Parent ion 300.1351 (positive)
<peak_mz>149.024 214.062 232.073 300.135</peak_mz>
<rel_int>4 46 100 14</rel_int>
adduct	[M+H]+
formula	C16H17N3O3
fragments	232.073 C11H10N3O3+; 214.062 C11H8N3O2+; 149.024 C8H5O3+
groups	carboxylic acid, amide, benzene ring, pyrazole
smiles	c1(C(=O)Nc2ccnn2CC2CCC2)cccc(C(=O)O)c1
instrument	Bruker timsTOF Pro 2
collision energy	20 eV
ccs	174.9
